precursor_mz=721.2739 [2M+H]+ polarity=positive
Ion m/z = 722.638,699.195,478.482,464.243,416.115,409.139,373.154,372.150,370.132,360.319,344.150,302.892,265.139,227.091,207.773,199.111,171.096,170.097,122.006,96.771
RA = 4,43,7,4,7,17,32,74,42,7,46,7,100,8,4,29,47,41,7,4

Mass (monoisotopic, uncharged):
360.1335
Predicted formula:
C19H16N6O2
Ion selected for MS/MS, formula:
C38H33N12O4+
Connectivity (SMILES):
Cc1c(C(=O)O)nnn1-c1cccc2c1CCN(c1ncccc1C#N)C2
MS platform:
Bruker timsTOF Pro 2
Which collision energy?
40 eV
CCS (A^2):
265.6
